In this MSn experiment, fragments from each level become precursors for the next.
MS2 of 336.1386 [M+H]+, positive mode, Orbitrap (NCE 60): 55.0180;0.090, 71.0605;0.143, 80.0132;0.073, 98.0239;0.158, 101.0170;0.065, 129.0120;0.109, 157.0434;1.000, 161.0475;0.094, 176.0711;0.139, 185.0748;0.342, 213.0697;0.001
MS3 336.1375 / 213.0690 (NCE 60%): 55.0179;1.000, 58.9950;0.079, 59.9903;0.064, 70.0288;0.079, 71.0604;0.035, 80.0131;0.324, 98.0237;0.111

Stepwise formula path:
C16H22N3O3S+, minus C7H9NO gives C9H13N2O2S+
Neutral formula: C16H21N3O3S
Deduced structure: CCN=C1SC(C(=O)Nc2ccccc2OC)CC(=O)N1CC
